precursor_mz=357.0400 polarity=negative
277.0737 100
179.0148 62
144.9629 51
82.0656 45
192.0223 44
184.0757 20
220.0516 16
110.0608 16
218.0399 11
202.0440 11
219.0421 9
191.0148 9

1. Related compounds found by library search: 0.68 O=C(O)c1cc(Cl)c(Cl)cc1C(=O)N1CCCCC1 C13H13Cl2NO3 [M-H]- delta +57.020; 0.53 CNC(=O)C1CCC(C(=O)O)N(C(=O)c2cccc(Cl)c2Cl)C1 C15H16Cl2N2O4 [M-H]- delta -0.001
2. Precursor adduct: [M-H]-
3. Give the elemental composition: C15H16Cl2N2O4
4. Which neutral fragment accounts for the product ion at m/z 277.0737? CHClO2
5. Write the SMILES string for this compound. Clc1ccc(Cl)cc1C(=O)N1CC(C(=O)NC)CCC1C(=O)O
6. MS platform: Bruker timsTOF Pro 2
7. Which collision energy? 40 eV
8. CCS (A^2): 178.2
